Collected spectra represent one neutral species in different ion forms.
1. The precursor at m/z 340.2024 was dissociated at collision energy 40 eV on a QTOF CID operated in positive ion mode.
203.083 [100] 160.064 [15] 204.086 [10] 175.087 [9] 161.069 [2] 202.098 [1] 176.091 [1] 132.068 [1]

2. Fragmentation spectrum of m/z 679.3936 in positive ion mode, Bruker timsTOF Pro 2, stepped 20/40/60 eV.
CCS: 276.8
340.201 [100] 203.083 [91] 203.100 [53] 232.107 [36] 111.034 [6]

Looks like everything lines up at 339.1951 from 340.2024 as [M+H]+; 339.1932 from 679.3936 as [2M+H]+ neutral.
MolecularFormula: C20H25N3O2. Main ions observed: from the [2M+H]+ precursor, 340.201 C20H26N3O2+; 232.107 C12H14N3O2+; 203.083 C11H11N2O2+. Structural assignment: CC1C(=O)Nc2cc(C(=O)N3CC(C4CC4)C3C3CC3)ccc2N1C.
